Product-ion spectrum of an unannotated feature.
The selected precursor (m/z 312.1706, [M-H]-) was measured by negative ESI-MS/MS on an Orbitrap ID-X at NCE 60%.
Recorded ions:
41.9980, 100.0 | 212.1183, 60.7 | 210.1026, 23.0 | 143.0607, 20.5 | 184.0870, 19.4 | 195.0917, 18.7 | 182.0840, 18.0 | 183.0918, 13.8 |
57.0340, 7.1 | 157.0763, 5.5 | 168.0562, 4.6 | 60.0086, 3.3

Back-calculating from [M-H]-, 312.1706 + 1.0073 yields a neutral mass of 313.1779 Da.
Within 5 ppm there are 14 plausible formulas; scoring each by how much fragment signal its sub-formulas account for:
C11H20FN9O +1.3 ppm, 91%
C8H21F2N9O2 -2.4 ppm, 92%
C18H23N3O2 -3.7 ppm, 100%
Best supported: C18H23N3O2, mass error -3.7 ppm, RDBE 9.
Working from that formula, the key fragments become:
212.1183 C13H14N3-, loss of a Boc group, as isobutene + CO2 (C5H8O2)
210.1026 C13H12N3-, loss of C5H10O2
184.0870 C11H10N3-, loss of C7H12O2
143.0607 C9H7N2-, loss of C9H15NO2
41.9980 CNO-, loss of C17H22N2O; cyanate
Cleaved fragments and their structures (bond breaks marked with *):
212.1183 *N1CCCC1c1ncc(-c2ccccc2)[nH]1
210.1026 *N1CCCC1c1ncc(-c2ccccc2)[nH]1
143.0607 *c1ncc(-c2ccccc2)[nH]1
Compound: c1ccccc1-c1cnc(C2CCCN2C(=O)OC(C)(C)C)[nH]1; Formula: C18H23N3O2
